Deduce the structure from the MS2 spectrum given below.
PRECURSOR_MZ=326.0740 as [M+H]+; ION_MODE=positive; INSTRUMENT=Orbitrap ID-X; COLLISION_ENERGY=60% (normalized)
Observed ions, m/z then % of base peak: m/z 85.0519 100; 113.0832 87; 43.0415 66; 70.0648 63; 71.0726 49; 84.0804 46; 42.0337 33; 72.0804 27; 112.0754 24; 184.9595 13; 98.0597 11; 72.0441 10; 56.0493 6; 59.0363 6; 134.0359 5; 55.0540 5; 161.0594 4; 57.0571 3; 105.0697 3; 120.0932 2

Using [M+H]+, the arithmetic 326.0740 - 1.0073 gives 325.0667 Da for M.
Allowing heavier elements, C15H20BrNO2 fits at -3.1 ppm (RDBE 6).
Product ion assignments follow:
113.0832 C6H11NO+, loss of C9H10BrO
85.0519 C4H7NO+, loss of C11H14BrO
71.0726 C4H9N+, loss of C11H12BrO2
70.0648 C4H8N+, loss of C11H13BrO2; pyrrolinium (proline/pyrrolidine immonium)
43.0415 C2H5N+, loss of C13H16BrO2
Product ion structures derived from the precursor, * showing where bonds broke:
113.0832 *CC(=O)N1CCCC1
71.0726 *N1CCCC1
70.0648 *N1CCCC1
This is 2-[2-bromo-4-(propan-2-yl)phenoxy]-1-(pyrrolidin-1-yl)ethanone (C15H20BrNO2): CC(C)c1ccc(OCC(=O)N2CCCC2)c(Br)c1
